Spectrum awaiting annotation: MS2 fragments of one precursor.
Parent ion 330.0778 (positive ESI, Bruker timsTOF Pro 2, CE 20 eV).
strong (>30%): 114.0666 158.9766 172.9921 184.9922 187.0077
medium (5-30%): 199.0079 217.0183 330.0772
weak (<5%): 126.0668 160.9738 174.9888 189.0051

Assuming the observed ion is [M+H]+, M is 330.0778 - 1.0073 = 329.0705 Da.
Mass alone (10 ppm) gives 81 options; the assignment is C14H17Cl2N3O2, error +2.3 ppm, RDBE 7.
Can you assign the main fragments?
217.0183 C10H11Cl2O+, loss of C4H7N3O
199.0079 C10H9Cl2+, loss of C4H9N3O2
187.0077 C9H9Cl2+, loss of C5H9N3O2
184.9922 C9H7Cl2+, loss of C5H11N3O2
172.9921 C8H7Cl2+, loss of C6H11N3O2
158.9766 C7H5Cl2+, loss of C7H13N3O2
114.0666 C4H8N3O+, loss of C10H10Cl2O
Formula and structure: C14H17Cl2N3O2; COCCC(NCc1noc(C)n1)c1ccc(Cl)c(Cl)c1
